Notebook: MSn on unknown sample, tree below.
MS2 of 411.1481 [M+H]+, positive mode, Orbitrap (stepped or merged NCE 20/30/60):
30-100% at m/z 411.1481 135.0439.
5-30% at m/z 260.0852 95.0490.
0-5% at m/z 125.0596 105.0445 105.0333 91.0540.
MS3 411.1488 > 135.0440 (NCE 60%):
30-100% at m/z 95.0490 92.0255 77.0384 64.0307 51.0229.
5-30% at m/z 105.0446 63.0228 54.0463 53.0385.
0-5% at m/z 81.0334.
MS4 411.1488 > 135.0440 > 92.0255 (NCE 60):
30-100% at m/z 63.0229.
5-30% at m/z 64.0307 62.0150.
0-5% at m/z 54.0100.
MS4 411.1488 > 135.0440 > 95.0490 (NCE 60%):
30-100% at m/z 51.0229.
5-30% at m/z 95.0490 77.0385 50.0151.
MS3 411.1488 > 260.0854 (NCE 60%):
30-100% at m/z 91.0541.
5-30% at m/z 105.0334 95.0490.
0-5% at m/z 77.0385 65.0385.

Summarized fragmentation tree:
C21H23N4O3S+ -(C13H16N4OS)-> C8H7O2+ -(C2H3O)-> C6H4O+
C21H23N4O3S+ -(C13H16N4OS)-> C8H7O2+ -(C2O)-> C6H7O+
C21H23N4O3S+ -(C8H9NO2)-> C13H14N3OS+
{"formula": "C21H22N4O3S", "smiles": "CCn1c(CNC(=O)c2ccc(OC)cc2)nnc1SCC(=O)c1ccccc1"}
